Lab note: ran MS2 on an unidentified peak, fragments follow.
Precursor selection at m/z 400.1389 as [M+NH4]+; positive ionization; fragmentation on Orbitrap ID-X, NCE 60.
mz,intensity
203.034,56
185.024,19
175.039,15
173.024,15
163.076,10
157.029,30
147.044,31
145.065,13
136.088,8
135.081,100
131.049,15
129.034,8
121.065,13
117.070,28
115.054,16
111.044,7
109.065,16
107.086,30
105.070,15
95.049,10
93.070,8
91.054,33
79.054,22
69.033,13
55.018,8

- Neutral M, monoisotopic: 382.1053
- Write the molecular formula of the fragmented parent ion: C21H22NO7+
- Interpreted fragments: 203.034 C11H7O4+, 157.029 C10H5O2+, 147.044 C9H7O2+, 135.081 C9H11O+, 117.070 C9H9+, 107.086 C8H11+, 91.054 C7H7+, 79.054 C6H7+
- What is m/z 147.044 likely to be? C9H7O2+
- What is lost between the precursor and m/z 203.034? C10H15NO3
- Which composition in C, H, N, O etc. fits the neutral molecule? C21H18O7
- Degrees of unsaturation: 13
- How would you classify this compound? Furanocoumarins
- List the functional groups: lactone, benzene ring, furan, epoxide
- Which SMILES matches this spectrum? c12ccoc1c(OCC1OC1(C)CC1C=C(C)C(=O)O1)c1oc(=O)ccc1c2
- Assigned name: 2',3'-Epoxyindicolactone
